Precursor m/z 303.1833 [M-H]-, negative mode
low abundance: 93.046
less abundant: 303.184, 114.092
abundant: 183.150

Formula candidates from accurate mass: C16H24N4O2 (+2.1 ppm), C14H29N2O3P (-3.3 ppm), C16H32OS2 (+3.7 ppm), C13H28N4O2S (-8.9 ppm); 12 CHNOPSFCl formulas within 10 ppm
Elemental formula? C16H24N4O2
Precursor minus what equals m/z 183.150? C6H4N2O
Any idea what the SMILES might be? CC(C)CNC(=O)C1CCCN(C(=O)Nc2ccncc2)C1
Which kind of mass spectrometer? Bruker timsTOF Pro 2
Energy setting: 20/40/60 eV combined
CCS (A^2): 171.7
